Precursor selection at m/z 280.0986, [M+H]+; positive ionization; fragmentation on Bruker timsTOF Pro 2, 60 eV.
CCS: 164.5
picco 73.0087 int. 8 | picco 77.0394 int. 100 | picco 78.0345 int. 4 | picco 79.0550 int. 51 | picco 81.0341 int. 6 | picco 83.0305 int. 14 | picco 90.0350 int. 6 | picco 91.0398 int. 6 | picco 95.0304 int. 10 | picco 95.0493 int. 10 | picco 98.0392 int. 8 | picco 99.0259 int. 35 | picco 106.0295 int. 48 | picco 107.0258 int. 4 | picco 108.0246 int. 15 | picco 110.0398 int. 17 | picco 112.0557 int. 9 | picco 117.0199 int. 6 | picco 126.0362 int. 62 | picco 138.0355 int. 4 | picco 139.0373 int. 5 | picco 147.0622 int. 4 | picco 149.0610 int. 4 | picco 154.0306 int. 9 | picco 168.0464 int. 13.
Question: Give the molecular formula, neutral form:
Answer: C14H14FNO4
Question: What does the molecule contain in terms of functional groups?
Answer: carboxylic acid, amide, benzene ring, aryl fluoride
Question: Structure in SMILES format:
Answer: O=C(O)c1ccc(NC(=O)C2CC3CCC2O3)c(F)c1
Question: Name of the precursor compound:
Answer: 3-fluoro-4-{7-oxabicyclo[2.2.1]heptane-2-amido}benzoic acid
